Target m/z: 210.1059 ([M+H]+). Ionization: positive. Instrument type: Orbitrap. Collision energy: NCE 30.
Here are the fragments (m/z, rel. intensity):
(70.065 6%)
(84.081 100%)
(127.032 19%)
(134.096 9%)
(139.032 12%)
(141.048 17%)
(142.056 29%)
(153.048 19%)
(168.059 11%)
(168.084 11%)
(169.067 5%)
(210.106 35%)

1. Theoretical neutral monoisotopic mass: 209.0987
2. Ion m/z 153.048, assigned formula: C7H9N2S+
3. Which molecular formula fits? C10H15N3S
4. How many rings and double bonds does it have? 5
5. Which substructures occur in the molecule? tertiary amine; thiazole
6. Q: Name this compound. Talipexole
7. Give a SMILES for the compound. C=CCN1CCc2nc(N)sc2CC1
